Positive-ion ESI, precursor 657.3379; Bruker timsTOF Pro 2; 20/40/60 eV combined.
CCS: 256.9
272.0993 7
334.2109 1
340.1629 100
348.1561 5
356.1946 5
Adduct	[2M+Na]+
Formula	C17H23N3O3
Fragments	340.1629 C17H23N3NaO3+
